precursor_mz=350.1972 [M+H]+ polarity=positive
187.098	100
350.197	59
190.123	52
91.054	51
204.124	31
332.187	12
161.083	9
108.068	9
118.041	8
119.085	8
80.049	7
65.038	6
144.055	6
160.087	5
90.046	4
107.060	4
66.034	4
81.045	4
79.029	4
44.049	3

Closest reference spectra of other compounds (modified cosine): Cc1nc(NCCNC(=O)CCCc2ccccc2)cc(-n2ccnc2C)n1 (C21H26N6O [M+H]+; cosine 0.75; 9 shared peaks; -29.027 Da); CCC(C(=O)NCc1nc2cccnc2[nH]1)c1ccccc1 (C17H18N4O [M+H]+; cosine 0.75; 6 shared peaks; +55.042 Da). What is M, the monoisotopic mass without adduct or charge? 349.1903. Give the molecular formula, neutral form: C20H23N5O. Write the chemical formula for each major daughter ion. 332.187 C20H22N5+; 204.124 C10H14N5+; 190.123 C12H16NO+; 187.098 C10H11N4+; 91.054 C7H7+. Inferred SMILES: CCC(C(=O)NCCNc1ccc(-n2cccc2)nn1)c1ccccc1. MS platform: Orbitrap ID-X, MSn scans merged into one pseudo-MS2. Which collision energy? NCE 20/30/40/60 merged.
